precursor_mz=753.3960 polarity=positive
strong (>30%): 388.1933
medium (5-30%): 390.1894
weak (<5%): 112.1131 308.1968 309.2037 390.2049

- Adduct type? [2M+Na]+
- What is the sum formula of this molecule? C20H31NO3S
- Structure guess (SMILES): CC(C)c1ccc(CCC(=O)N(C)C2CCCCC2S(C)(=O)=O)cc1
- Instrument: Bruker timsTOF Pro 2
- Energy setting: 60 eV
- CCS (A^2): 266.9
